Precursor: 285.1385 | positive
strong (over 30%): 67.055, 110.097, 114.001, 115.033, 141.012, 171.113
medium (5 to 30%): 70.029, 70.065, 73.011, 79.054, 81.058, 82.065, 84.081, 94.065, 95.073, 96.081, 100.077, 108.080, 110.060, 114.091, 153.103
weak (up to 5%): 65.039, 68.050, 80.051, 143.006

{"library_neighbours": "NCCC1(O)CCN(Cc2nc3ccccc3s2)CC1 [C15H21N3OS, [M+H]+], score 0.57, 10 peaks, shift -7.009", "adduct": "[M+H]+", "formula": "C12H20N4O2S", "fragments": "171.113 C8H15N2O2+, 141.012 C5H5N2OS+, 115.033 C4H7N2S+, 110.097 C7H12N+, 67.055 C5H7+", "smiles": "Cc1csc(NC(=O)NCC2(O)CCN(C)CC2)n1", "name": "1-[(4-hydroxy-1-methylpiperidin-4-yl)methyl]-3-(4-methyl-1,3-thiazol-2-yl)urea", "instrument": "Bruker timsTOF Pro 2", "collision_energy": "60 eV", "ccs": "168.5"}
